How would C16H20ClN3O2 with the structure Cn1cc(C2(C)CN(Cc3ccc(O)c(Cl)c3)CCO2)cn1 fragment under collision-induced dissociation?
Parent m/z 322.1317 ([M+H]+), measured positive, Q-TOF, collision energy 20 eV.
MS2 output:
MAJOR: 141.011 182.130 240.079 322.132
MODERATE: 100.077
Ion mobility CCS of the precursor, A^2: 174.6
